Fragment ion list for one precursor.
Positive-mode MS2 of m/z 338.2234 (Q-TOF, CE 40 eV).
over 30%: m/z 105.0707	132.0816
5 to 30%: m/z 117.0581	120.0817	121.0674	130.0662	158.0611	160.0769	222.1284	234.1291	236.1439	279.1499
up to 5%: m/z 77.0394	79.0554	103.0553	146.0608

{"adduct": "[M+H]+", "formula": "C21H27N3O", "smiles": "c1ccc(CN(C)CC)cc1CNC(=O)C1CCCc2cccnc21"}
